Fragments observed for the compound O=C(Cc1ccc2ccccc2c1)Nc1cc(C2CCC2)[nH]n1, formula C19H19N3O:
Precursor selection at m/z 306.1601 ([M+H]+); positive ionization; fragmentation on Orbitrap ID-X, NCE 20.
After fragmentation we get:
138.1022  17% C7H12N3+
141.0695  45% C11H9+
278.1291  3% C17H16N3O+
288.1500  19% C19H18N3+
306.1604  100% C19H20N3O+
